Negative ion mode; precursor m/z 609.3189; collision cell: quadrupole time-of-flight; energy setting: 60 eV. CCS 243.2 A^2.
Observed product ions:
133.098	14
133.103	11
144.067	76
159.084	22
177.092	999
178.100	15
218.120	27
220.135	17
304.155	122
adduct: [2M-H]-
formula: C17H23NO4
fragments: 304.155 C17H22NO4-; 144.067 C6H10NO3-
smiles: Cc1ccccc1C(C)CC(=O)N1CCOC(CC(=O)O)C1
